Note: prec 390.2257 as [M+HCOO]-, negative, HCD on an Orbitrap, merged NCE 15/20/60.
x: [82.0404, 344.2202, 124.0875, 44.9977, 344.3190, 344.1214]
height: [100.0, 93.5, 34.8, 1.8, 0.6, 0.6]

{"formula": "C17H27N7O", "precursor_ion": "C18H28N7O3-", "fragments": "344.2202 C17H26N7O-, 124.0875 C6H10N3-, 82.0404 C3H4N3-", "smiles": "CCCn1nccc1NC(=O)NC1CCCN(c2cc(C)nn2C)C1"}
